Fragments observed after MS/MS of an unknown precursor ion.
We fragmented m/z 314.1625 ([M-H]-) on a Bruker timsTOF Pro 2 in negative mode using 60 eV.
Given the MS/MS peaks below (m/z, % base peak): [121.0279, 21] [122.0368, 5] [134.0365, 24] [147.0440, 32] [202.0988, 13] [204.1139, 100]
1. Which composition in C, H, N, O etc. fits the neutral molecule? C16H21N5O2
2. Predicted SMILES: Cn1nc(C(=O)Nc2cc(C3CCCCCC3)[nH]n2)ccc1=O
